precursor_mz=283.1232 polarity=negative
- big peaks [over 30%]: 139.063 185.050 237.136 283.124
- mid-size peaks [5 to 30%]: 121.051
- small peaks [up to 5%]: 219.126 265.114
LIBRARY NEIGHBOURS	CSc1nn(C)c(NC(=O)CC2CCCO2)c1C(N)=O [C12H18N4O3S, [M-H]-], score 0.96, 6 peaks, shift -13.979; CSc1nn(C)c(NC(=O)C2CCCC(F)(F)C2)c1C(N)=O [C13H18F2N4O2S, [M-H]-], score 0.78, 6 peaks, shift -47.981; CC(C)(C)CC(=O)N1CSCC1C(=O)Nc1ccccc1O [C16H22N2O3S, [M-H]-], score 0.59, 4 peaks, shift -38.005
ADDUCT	[M-H]-
FORMULA	C12H20N4O2S
FRAGMENTS	237.136 C11H17N4O2-, 185.050 C6H9N4OS-, 139.063 C5H7N4O-
SMILES	CSc1nn(C)c(NC(=O)CC(C)(C)C)c1C(N)=O
INSTRUMENT	Bruker timsTOF Pro 2
COLLISION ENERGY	20 eV
CCS	171.8
